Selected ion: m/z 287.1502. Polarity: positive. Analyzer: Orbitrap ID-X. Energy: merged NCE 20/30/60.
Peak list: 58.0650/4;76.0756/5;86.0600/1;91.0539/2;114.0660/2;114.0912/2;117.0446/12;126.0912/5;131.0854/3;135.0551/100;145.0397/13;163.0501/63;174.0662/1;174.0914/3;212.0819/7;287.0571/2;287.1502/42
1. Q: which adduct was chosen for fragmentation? [M+H]+
2. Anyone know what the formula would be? C15H18N4O2
3. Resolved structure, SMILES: CN1CCOC2CN(C(=O)c3ccc4cc[nH]c4n3)CC21
